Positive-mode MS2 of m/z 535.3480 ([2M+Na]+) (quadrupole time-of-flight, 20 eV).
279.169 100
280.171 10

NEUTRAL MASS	256.1787
FORMULA	C13H24N2O3
